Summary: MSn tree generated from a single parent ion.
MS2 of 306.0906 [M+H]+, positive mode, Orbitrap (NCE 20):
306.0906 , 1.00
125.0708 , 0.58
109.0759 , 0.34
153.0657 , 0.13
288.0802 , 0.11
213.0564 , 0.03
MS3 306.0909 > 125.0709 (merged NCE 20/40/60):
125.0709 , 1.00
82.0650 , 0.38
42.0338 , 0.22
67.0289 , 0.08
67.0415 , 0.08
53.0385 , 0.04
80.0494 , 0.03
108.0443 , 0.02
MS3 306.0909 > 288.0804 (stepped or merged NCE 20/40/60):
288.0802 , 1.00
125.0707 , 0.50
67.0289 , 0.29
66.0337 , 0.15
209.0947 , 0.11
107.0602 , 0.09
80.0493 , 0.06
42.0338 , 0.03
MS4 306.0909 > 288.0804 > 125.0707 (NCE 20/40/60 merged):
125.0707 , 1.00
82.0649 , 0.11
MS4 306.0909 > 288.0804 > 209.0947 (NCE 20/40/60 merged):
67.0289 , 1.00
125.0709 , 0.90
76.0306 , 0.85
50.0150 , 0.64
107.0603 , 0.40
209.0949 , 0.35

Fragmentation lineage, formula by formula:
C14H16N3O3S+ -(H2O)-> C14H14N3O2S+ -(CH3O2S)-> C13H11N3+
{"formula": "C14H15N3O3S", "smiles": "Cc1cc(C)nc(C(=O)Nc2ccc(S(C)(=O)=O)cc2)n1"}
